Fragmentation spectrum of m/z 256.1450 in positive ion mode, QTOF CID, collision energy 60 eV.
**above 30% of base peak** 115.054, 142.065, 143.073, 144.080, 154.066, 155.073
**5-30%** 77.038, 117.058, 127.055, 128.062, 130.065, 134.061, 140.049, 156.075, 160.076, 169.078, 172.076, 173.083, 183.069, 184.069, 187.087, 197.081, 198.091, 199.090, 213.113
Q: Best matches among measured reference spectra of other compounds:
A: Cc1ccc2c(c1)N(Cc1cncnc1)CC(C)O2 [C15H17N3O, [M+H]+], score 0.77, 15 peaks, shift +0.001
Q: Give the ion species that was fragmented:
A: [M+H]+
Q: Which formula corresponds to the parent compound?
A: C15H17N3O
Q: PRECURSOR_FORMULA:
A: C15H18N3O+
Q: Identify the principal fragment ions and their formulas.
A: 144.080 C10H10N+, 143.073 C10H9N+, 142.065 C10H8N+, 130.065 C9H8N+, 115.054 C9H7+
Q: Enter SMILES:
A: Cc1ccc2c(c1)OC(C)CN2Cc1cncnc1
